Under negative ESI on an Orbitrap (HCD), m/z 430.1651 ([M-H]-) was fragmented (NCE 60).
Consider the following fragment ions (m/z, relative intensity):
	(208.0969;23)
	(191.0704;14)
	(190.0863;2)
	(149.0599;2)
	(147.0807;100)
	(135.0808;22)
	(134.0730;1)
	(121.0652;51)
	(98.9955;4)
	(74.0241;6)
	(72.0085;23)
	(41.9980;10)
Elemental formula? C26H25NO5. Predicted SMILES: Cc1cc(O)cc(C)c1CC(NC(=O)OCC1c2ccccc2-c2ccccc21)C(=O)O. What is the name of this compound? Fmoc-D-2,6-Dimethyltyrosine.
